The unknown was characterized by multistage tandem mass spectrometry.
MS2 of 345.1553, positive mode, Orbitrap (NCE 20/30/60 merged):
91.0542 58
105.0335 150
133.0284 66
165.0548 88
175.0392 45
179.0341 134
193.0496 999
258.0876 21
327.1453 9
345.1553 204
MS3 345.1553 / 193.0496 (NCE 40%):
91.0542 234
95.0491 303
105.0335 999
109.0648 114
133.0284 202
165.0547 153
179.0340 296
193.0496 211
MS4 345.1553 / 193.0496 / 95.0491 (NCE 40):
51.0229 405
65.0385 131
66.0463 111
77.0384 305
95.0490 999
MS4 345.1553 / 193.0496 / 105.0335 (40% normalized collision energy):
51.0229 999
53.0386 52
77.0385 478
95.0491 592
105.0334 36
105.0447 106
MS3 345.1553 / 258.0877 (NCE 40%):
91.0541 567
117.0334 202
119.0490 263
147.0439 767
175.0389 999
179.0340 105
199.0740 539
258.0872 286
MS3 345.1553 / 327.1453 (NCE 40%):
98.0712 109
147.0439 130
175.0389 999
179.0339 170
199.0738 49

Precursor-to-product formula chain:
C17H21N4O4+, minus C7H12N4 gives C10H9O4+, minus C3H4O3 gives C7H5O+
C17H21N4O4+, minus H2O gives C17H19N4O3+
1. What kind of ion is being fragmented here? [M+H]+
2. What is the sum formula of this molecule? C17H20N4O4
3. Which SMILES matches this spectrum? COc1cc(C)c(C(=O)N2CCCC2c2nncn2C)cc1C(=O)O
